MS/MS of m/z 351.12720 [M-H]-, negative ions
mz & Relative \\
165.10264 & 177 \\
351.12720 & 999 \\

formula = C16H18F2N4O3
groups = amide, pyridine, pyrazole
smiles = Cc1c(C(=O)Nc2ccc(OC(F)F)nc2)cnn1C1CCOCC1
instrument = Orbitrap ID-X
collision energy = NCE 20%
